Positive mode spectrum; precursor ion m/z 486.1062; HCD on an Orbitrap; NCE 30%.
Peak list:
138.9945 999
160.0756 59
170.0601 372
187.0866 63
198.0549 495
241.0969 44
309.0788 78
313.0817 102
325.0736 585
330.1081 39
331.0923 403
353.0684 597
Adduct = [M+H]+
Fragments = 353.0684 C19H14ClN2O3+; 325.0736 C18H14ClN2O2+; 138.9945 C7H4ClO+
Formula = C23H20ClN3O7
Groups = carboxylic acid; amide; benzene ring; pyridine; aryl chloride
Smiles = O=C(O)CC(NC(=O)C(Cc1cc(=O)[nH]c2ccccc12)NC(=O)c1ccc(Cl)cc1)C(=O)O
